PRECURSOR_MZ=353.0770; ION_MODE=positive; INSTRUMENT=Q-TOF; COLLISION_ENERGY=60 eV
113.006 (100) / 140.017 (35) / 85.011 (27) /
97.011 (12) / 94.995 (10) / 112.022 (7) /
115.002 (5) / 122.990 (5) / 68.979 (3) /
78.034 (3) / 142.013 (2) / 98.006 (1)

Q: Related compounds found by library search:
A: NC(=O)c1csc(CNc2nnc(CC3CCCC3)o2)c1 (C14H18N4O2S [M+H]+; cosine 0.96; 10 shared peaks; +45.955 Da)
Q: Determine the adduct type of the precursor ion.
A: [M+H]+
Q: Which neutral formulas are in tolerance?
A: C16H14F2N2O3S (+1.1 ppm), C14H8N8O4 (+8.2 ppm), C11H12F4N6OS (-9.1 ppm); 137 CHNOPSFCl formulas within 10 ppm
Q: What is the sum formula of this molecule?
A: C16H14F2N2O3S
Q: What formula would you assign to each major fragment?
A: 140.017 C6H6NOS+, 113.006 C5H5OS+, 97.011 C5H5S+, 94.995 C5H3S+, 85.011 C4H5S+
Q: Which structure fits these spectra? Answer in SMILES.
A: NC(=O)c1csc(CN2CC3Oc4c(F)ccc(F)c4OC3C2)c1
